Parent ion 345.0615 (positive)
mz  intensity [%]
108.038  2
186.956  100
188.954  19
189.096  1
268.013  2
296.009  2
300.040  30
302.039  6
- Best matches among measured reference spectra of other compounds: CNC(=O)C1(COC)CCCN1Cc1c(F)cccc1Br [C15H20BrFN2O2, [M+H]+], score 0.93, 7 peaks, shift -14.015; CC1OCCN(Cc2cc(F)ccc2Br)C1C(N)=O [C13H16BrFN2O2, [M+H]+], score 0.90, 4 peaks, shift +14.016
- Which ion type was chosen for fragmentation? [M+H]+
- Molecular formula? C14H18BrFN2O2
- Label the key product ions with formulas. 300.040 C13H16BrFNO+, 186.956 C7H5BrF+
- Proposed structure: c1(Br)cccc(CN2CCCC2(COC)C(N)=O)c1F
- Which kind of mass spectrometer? Bruker timsTOF Pro 2
- Collision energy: 40 eV
- Collision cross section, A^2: 167.7
